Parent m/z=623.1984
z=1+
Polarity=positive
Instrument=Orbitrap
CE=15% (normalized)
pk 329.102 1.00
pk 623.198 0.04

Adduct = [M+H]+
Formula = C29H34O15
Fragments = 329.102 C18H17O6+
Class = Isoflavonoid O-glycosides
Smiles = COc1ccc(-c2coc3c(OC)c(OC)cc(OC4OC(CO)C(O)C(O)C4OC4OCC(O)C(O)C4O)c3c2=O)cc1
